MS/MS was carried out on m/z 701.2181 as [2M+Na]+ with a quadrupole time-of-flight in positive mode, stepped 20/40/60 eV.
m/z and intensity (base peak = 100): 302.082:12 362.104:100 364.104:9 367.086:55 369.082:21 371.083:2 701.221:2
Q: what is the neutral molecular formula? C16H21NO5S
Determine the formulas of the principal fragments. 362.104 C16H21NNaO5S+, 302.082 C14H17NNaO3S+
Anyone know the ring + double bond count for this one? 7
Suggested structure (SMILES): COC1(C(=O)O)CCCN(S(=O)(=O)C2Cc3ccccc3C2)C1
